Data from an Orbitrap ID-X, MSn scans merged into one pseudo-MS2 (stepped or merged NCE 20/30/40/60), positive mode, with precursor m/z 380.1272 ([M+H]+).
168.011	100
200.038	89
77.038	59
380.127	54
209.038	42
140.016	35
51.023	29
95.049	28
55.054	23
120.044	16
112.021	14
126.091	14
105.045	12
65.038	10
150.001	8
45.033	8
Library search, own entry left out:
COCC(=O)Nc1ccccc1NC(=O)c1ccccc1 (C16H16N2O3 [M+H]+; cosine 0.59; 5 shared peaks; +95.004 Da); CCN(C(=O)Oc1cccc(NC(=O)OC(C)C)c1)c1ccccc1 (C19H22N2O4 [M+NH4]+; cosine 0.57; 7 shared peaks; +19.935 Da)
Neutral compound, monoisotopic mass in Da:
379.1202
Molecular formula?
C17H21N3O5S
Give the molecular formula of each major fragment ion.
209.038 C9H9N2O2S+; 200.038 C8H10NO3S+; 168.011 C7H6NO2S+; 140.016 C6H6NOS+; 95.049 C6H7O+; 77.038 C6H5+; 55.054 C4H7+; 51.023 C4H3+
Substructure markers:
77.038 = phenyl
Canonical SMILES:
COC(=O)CN1N=C(C(=O)N2CCCCCC2)S(=O)(=O)c2ccccc21
What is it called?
METHYL [3-(1-AZEPANYLCARBONYL)-4,4-DIOXIDO-1H-4,1,2-BENZOTHIADIAZIN-1-YL]ACETATE
